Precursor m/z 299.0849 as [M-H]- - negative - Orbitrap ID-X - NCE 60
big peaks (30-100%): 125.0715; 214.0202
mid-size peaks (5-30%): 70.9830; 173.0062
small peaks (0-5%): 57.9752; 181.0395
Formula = C16H16N2O2S
Smiles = CC(C)(C)C(=O)Nc1nc(-c2cc3ccccc3o2)cs1
